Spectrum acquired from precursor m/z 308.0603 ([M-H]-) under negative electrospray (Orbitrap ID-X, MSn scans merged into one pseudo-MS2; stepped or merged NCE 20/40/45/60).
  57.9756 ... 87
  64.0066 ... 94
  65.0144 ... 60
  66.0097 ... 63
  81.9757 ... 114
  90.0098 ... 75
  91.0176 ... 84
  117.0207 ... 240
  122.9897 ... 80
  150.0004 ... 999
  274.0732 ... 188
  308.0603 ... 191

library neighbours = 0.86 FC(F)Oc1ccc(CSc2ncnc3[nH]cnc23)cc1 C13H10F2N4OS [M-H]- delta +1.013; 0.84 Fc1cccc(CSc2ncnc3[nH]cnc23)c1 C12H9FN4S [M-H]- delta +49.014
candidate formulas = C11H16FNO6S (-2.1 ppm), C6H15Cl2F2N7O (-2.4 ppm), C15H11N5OS (-2.8 ppm), C16H17Cl2NO (-3.7 ppm); 28 CHNOPSFCl formulas within 5 ppm
formula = C15H11N5OS
fragments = 150.0004 C5H2N4S-, 117.0207 C5HN4-
smiles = Oc1cc(CSc2ncnc3nc[nH]c23)c2ccccc2n1
